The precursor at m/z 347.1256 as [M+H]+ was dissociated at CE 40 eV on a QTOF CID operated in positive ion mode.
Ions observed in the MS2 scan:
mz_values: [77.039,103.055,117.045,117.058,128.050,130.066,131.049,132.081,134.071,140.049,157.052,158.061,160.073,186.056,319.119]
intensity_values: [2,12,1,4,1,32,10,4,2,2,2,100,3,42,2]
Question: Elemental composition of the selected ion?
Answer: C18H15N6O2+
Question: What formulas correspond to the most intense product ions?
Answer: 186.056 C11H8NO2+, 158.061 C10H8NO+, 132.081 C9H10N+, 130.066 C9H8N+, 117.058 C8H7N+
Question: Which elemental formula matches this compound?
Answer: C18H14N6O2
Question: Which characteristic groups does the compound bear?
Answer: amide, benzene ring, pyridine, furan
Question: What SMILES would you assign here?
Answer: Cc1nc(-c2ccco2)ccc1C(=O)Nc1cccc(-n2cnnn2)c1
